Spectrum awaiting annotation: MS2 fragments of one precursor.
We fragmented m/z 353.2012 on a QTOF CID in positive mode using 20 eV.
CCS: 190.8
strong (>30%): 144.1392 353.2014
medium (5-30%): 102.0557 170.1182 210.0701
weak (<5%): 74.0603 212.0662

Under [M+H]+, neutral M equals 353.2012 - 1.0073 = 352.1939 Da.
Elemental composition C17H28N4O2S (+1.8 ppm, RDBE 6), picked from 38 formulas within 10 ppm.
MS2 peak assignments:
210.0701 C9H12N3OS+, loss of C8H17NO
170.1182 C9H16NO2+, loss of C8H13N3S
144.1392 C8H18NO+, loss of C9H11N3OS
102.0557 C4H8NO2+, loss of C13H21N3S
The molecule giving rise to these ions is C1CCC(c2nnc(NC(=O)N(CCOC)C3CCCC3)s2)CC1 (C17H28N4O2S).
